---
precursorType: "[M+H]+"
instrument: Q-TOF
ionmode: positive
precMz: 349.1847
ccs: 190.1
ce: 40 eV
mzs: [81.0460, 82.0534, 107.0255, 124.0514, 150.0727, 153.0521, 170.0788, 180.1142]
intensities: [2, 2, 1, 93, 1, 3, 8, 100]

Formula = C18H22F2N4O
Smiles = CCCCn1ncc(NC(=O)N2CCc3c(F)ccc(F)c3C2)c1C
